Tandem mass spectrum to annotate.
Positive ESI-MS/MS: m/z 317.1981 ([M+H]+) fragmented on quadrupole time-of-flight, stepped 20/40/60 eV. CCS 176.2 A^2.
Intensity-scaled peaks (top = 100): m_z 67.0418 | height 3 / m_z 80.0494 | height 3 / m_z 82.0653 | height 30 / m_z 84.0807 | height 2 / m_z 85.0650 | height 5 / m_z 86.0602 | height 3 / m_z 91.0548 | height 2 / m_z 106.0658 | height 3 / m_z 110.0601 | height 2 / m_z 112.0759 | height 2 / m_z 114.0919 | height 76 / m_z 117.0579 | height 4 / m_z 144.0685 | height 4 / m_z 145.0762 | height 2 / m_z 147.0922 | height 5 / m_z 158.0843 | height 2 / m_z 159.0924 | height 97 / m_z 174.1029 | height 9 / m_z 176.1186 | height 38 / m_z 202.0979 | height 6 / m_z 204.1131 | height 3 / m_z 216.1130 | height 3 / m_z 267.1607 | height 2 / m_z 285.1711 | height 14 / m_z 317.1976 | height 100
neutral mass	316.1899
precursor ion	C17H25N4O2+
fragments	176.1186 C10H14N3+; 159.0924 C10H11N2+; 114.0919 C6H12NO+
formula	C17H24N4O2
rdbe	8
groups	amide; methoxy; secondary amine; benzene ring; pyrrolidine; imidazole
smiles	COCC1(C(=O)NCc2nc3cc(C)ccc3n2C)CCCN1
name	N-[(1,5-dimethyl-1H-1,3-benzodiazol-2-yl)methyl]-2-(methoxymethyl)pyrrolidine-2-carboxamide
